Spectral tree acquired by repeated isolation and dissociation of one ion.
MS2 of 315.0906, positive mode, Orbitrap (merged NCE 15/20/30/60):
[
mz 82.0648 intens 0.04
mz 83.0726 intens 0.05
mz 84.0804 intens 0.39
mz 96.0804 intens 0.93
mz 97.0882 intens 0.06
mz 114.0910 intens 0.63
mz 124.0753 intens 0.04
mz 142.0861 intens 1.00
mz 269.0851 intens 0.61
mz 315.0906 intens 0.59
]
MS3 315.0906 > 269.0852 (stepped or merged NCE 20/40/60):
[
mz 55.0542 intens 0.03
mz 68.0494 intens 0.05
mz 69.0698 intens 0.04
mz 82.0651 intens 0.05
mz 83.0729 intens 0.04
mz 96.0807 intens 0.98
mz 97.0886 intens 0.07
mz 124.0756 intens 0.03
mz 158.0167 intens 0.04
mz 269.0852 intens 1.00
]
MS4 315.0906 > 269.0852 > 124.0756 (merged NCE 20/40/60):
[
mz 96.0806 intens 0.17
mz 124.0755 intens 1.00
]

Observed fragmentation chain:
C14H17ClFN2O3+ -(CH2O2)-> C13H15ClFN2O+ -(C6H5ClFN)-> C7H10NO+
Question: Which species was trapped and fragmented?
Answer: [M+H]+
Question: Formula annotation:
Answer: C14H16ClFN2O3
Question: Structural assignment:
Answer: C1(C)(C(=O)O)CCCN1CC(=O)Nc1ccc(F)cc1Cl
